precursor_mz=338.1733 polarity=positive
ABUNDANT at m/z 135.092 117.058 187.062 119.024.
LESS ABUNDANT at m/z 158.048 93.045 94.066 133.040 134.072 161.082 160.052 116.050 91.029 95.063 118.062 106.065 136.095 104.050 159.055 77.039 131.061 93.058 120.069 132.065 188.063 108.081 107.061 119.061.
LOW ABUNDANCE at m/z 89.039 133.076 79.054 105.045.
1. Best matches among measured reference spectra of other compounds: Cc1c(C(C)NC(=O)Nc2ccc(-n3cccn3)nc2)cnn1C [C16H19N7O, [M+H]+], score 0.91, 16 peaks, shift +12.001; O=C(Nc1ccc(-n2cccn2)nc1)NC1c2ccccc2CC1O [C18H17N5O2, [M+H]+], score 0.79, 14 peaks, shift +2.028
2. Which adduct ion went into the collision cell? [M+H]+
3. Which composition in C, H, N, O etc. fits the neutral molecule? C17H19N7O
4. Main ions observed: 187.062 C9H7N4O+; 135.092 C8H11N2+; 119.024 C6H3N2O+; 117.058 C8H7N+; 93.045 C5H5N2+
5. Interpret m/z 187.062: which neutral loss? C8H13N3
6. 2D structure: Cn1ncc2c1CCCC2NC(=O)Nc1ccc(-n2cccn2)nc1
7. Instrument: Bruker timsTOF Pro 2
8. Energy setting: 60 eV
9. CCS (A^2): 185.8
